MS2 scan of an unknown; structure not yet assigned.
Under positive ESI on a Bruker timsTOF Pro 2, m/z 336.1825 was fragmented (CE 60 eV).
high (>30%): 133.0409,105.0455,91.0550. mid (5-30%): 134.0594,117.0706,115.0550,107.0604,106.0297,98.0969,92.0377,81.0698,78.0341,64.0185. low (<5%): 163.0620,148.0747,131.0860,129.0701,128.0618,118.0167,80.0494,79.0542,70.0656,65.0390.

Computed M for [M+H]+: 336.1825 - 1.0073 = 335.1752
Candidates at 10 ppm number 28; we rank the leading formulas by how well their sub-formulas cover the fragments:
C16H22FN5O2 -1.6 ppm, 100%
C19H21N5O +1.8 ppm, 100%
C17H26N3O2P -3.1 ppm, 100%
C18H26ClN3O -3.6 ppm, 100%
Coverage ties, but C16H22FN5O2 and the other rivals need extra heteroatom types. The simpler C19H21N5O is right (+1.8 ppm; RDBE 12).
Here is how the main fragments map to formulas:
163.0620 C7H7N4O+, loss of C12H15N
129.0701 C10H9+, loss of C9H13N5O
117.0706 C9H9+, loss of C10H13N5O
115.0550 C9H7+, loss of C10H15N5O
98.0969 C6H12N+, loss of C13H10N4O
91.0550 C7H7+, loss of C12H15N5O; benzyl/tropylium
81.0698 C6H9+, loss of C13H13N5O
78.0341 C5H4N+, loss of C14H18N4O
64.0185 C4H2N+, loss of C15H20N4O
Annotated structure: 1-{3-methyl-3H-[1,2,3]triazolo[4,5-b]pyridine-6-carbonyl}-2-(2-phenylethyl)pyrrolidine (C19H21N5O), C(Cc1ccccc1)C1CCCN1C(=O)c1cnc2c(c1)nnn2C
